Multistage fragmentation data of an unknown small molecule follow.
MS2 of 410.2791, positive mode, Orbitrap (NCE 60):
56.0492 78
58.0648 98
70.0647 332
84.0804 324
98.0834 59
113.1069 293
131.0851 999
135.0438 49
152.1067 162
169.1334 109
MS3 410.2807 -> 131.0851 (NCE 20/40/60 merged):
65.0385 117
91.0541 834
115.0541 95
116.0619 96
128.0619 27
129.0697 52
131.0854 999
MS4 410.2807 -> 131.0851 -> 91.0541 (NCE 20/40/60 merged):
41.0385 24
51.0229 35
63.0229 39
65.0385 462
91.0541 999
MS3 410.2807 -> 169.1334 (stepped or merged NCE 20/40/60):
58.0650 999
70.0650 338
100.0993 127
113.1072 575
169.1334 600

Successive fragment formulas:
C25H36N3O2+ -(C15H25N3O2)-> C10H11+ -(C3H4)-> C7H7+
C25H36N3O2+ -(C16H19NO)-> C9H17N2O+
Which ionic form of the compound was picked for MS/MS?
[M+H]+
Deduce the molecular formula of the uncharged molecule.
C25H35N3O2
Compound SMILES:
CN1CCN(CC#CCOC2CCN(C(=O)C3CCCc4ccccc43)CC2)CC1
